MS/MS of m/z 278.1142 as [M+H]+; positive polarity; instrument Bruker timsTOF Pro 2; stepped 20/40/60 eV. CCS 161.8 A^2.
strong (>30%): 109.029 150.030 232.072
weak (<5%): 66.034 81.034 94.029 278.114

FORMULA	C13H15N3O4
SMILES	CCOC(=O)c1cn(C)nc1NC(=O)c1occc1C
